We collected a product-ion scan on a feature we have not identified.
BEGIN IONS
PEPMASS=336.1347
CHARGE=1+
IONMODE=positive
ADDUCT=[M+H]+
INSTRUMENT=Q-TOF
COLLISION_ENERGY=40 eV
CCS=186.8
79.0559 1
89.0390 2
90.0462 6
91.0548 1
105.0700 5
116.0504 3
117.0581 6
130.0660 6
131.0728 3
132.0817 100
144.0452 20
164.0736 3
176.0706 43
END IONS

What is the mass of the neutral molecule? 335.1270. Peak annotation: 176.0706 C10H10NO2+, 144.0452 C9H6NO+, 132.0817 C9H10N+. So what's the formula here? C19H17N3O3. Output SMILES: c1(CNC(=O)c2cc3ccccc3[nH]2)ccc(N2CCOC2=O)cc1.
